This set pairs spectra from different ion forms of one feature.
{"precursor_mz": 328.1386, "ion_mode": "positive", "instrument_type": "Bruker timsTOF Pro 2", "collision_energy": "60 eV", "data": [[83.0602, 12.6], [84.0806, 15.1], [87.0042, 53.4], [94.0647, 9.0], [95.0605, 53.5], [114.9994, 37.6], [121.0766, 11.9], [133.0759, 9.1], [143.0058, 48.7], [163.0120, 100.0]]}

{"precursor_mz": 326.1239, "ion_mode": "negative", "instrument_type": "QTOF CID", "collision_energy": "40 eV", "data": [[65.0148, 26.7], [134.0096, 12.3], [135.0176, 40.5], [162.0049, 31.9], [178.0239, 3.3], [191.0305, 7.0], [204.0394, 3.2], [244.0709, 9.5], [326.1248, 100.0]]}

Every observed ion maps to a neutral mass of 327.1313 from 328.1386 as [M+H]+; 327.1312 from 326.1239 as [M-H]-.
FORMULA: C14H16F3N5O
FRAGMENTS: from the [M+H]+ precursor, 163.0120 C5H2F3N2O+, 143.0058 C5HF2N2O+, 95.0605 C5H7N2+, 84.0806 C5H10N+, 83.0602 C4H7N2+
SMILES: Cn1cc(C2CCCCN2C(=O)c2cc(C(F)(F)F)n[nH]2)cn1
